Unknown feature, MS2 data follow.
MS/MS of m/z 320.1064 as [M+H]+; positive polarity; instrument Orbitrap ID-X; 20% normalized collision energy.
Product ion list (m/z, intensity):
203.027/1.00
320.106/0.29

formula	C15H17N3O3S
smiles	O=C(NCC1COCCO1)c1cccc(Nc2nccs2)c1
